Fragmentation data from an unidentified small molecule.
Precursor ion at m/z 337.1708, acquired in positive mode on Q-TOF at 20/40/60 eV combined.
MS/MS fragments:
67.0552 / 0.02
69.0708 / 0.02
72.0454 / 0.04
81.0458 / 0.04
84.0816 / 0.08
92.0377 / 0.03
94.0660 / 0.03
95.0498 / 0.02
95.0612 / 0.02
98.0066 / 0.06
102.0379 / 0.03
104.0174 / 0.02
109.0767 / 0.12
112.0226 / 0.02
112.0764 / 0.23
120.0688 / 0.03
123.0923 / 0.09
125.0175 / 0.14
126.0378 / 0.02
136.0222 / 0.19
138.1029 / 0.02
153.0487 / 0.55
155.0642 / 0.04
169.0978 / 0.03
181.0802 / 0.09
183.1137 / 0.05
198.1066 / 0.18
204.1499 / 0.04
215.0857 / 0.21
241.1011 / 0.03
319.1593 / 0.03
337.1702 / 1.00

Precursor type [M+H]+; M(neutral) = 337.1708 - 1.0073 = 336.1635 Da.
My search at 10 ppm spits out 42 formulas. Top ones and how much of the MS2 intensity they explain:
C13H25FN4O3S +1.1 ppm, 87%
C16H24N4O2S +4.5 ppm, 96%
C11H22F2N8S -6.2 ppm, 83%
C9H21FN10OS +9.1 ppm, 89%
C16H24N4O2S (+4.5 ppm, RDBE 7) gives the best fit to the product ions.
Can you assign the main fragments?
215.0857 C9H15N2O2S+, loss of C7H10N2
198.1066 C9H16N3S+, loss of C7H9NO2
153.0487 C7H9N2S+, loss of C9H16N2O2
136.0222 C7H6NS+, loss of C9H19N3O2
112.0764 C6H10NO+, loss of C10H15N3OS
Which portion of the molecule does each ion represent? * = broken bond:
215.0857 *SCCN(*)C(=O)C1CCCCC(=O)N1
198.1066 *N1CCSCC1c1cnn(CC)c1
153.0487 *SCC(*)c1cnn(CC)c1
112.0764 *C1CCCCC(=O)N1
Solution: 7-[3-(1-ethyl-1H-pyrazol-4-yl)thiomorpholine-4-carbonyl]azepan-2-one (C16H24N4O2S), SMILES CCn1cc(C2CSCCN2C(=O)C2CCCCC(=O)N2)cn1.
Caveat: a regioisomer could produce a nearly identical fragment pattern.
